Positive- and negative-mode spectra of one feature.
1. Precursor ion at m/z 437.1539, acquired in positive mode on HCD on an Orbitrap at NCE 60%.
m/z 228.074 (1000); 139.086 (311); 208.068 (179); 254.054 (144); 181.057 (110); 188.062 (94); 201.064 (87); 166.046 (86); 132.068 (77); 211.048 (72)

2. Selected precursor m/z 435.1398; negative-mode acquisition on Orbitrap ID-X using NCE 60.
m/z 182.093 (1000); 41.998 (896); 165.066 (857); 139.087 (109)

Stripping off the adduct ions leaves 436.1466 from 437.1539 as [M+H]+, 436.1471 from 435.1398 as [M-H]-.
1. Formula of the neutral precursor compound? C19H19F3N6O3
2. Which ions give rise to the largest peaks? from the [M-H]- precursor, 182.093 C8H12N3O2-; 165.066 C8H9N2O2-; 139.087 C7H11N2O-; 41.998 CNO-
3. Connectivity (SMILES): c1(C(F)(F)F)cccc(-n2ccc(NC(=O)NCC3CCCC34NC(=O)NC4=O)n2)c1
